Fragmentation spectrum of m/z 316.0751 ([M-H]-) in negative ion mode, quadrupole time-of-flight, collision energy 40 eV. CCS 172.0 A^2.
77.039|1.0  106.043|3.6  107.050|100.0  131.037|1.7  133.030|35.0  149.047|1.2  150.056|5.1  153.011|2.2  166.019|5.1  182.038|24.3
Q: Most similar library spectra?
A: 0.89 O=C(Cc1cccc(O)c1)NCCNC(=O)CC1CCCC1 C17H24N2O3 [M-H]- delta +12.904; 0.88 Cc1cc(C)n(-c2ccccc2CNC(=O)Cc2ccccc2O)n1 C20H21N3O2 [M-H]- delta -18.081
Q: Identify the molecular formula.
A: C17H16ClNO3
Q: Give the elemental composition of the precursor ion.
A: C17H15ClNO3-
Q: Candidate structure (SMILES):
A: O=C(Cc1ccccc1O)NCc1cc(Cl)cc2c1OCC2
